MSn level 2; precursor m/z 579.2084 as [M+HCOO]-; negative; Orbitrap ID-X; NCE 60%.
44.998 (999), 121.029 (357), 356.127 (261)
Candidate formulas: C27H34O11 (+0.2 ppm), C22H31N8O6P (-0.4 ppm), C25H40Cl2F4OS (-2.1 ppm), C31H34O6S (+4.8 ppm); 218 CHNOPSFCl formulas within 5 ppm
Which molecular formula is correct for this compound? C27H34O11
Main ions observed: 356.127 C20H20O6-, 121.029 C7H5O2-, 44.998 CHO2-
Structural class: Lignans, neolignans and related compounds > Lignan glycosides
Identify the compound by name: Phillyrin
Output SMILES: COc1ccc(C2OCC3C(c4ccc(OC5OC(CO)C(O)C(O)C5O)c(OC)c4)OCC23)cc1OC
